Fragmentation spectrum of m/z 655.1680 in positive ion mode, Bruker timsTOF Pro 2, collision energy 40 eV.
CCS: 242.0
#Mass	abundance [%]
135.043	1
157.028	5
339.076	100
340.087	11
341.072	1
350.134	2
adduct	[2M+Na]+
formula	C16H16N2O3S
smiles	CN(Cc1ccc(C(=O)O)cc1)C(=O)c1csc(C2CC2)n1
